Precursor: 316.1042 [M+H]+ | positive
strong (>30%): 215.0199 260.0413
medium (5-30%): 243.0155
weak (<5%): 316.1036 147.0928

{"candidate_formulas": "C14H21NO3S2 (+2.0 ppm), C15H9N9 (-3.7 ppm), C14H13F4N3O (-8.1 ppm); 46 CHNOPSFCl formulas within 10 ppm", "formula": "C14H21NO3S2", "fragments": "260.0413 C10H14NO3S2+, 243.0155 C10H11O3S2+, 215.0199 C9H11O2S2+", "smiles": "CC(Sc1ccc(S(C)(=O)=O)cc1)C(=O)NC(C)(C)C", "name": "N-tert-butyl-2-[(4-methanesulfonylphenyl)sulfanyl]propanamide", "instrument": "Bruker timsTOF Pro 2", "collision_energy": "20 eV", "ccs": "187.8"}
